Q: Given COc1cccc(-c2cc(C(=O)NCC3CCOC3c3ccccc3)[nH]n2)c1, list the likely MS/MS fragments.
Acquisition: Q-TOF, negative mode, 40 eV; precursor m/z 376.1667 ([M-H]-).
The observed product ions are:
102.0339:41 117.0220:52 118.0303:258 130.0545:35 131.0376:29 132.0452:46 143.0251:323 157.0407:53 158.0488:779 173.0724:999 216.0774:24 255.1020:29 361.1428:180 376.1668:347
Ion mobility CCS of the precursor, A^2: 203.5
